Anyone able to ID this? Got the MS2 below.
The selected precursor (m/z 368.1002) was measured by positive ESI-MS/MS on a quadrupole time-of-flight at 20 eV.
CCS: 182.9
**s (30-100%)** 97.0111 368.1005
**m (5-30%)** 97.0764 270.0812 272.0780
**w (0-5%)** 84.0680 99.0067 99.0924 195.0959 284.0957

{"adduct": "[M+H]+", "neutral_mass": "367.0921", "precursor_ion": "C17H20ClFN3OS+", "fragments": "270.0812 C12H14ClFN3O+, 97.0764 C5H9N2+, 97.0111 C5H5S+", "formula": "C17H19ClFN3OS", "rdbe": "9", "groups": "amide; tertiary amine; benzene ring; piperazine; thiophene; aryl fluoride; aryl chloride", "smiles": "O=C(CN1CCN(Cc2cccs2)CC1)Nc1ccc(F)cc1Cl"}
